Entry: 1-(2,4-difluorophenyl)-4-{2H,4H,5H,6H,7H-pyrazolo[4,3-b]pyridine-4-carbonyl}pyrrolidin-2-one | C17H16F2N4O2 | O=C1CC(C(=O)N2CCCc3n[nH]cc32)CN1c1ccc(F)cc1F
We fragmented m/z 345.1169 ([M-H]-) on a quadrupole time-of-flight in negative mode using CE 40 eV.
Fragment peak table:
m/z 120.0565 : 61, 128.0317 : 342, 136.0210 : 220, 160.0513 : 60, 174.0362 : 181, 176.0497 : 273, 176.0832 : 165, 188.0831 : 1000, 202.0309 : 498, 204.0784 : 146, 222.0379 : 272, 345.1176 : 174.
CCS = 184.4
